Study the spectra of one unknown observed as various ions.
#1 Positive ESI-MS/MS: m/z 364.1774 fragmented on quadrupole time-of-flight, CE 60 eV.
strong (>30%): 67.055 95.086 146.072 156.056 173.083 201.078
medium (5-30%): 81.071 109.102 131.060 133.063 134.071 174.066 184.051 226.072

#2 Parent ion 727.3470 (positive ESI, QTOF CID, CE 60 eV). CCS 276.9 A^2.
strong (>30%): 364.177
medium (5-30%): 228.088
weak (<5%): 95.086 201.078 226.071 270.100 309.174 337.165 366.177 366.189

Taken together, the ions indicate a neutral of 363.1701 from 364.1774 as [M+H]+; 363.1699 from 727.3470 as [2M+H]+.
Formula	C20H21N5O2
Fragments	from the [2M+H]+ precursor, 364.177 C20H22N5O2+; 270.100 C13H12N5O2+; 228.088 C11H10N5O+; 95.086 C7H11+
Smiles	O=C(CC1CC2CCC1C2)Nc1ccc(-n2ncc3c(=O)[nH]cnc32)cc1
